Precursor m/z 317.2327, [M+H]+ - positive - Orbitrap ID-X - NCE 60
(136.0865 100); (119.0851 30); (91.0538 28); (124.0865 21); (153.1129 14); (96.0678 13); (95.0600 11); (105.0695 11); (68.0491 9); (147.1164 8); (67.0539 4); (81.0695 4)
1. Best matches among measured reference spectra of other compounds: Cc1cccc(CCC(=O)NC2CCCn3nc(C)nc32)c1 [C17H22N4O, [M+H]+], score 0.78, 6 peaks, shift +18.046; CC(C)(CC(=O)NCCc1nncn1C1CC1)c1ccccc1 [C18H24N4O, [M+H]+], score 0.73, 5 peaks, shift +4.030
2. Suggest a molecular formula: C18H28N4O
3. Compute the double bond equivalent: 7
4. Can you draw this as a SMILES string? Cn1nc(C2CC2)nc1CNC1(CO)C2CC3CC(C2)CC1C3
